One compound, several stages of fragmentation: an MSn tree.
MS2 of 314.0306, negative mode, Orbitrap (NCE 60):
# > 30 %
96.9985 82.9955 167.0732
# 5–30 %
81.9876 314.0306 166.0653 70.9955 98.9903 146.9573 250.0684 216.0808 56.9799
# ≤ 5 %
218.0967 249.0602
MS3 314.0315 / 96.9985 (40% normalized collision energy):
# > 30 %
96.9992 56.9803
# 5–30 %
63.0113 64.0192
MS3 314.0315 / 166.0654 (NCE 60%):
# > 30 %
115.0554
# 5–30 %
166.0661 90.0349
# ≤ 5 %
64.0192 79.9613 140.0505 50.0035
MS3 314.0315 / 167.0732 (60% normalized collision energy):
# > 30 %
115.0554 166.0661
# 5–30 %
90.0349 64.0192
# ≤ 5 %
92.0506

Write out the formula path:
C16H12NO2S2-, minus C4H4O2S2 gives C12H8N-
C16H12NO2S2-, minus C4H3O2S2 gives C12H9N-
{"adduct": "[M-H]-", "formula": "C16H13NO2S2", "smiles": "O=S(=O)(Nc1ccc(-c2ccccc2)cc1)c1cccs1"}
